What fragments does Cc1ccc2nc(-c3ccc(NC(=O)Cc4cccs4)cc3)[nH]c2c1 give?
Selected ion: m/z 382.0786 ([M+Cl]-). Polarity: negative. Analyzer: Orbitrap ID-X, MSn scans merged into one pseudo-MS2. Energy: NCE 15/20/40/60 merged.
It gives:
221.095 (0.35) [C14H11N3-] | 248.082 (0.13) [C15H10N3O-] | 346.100 (1.00)
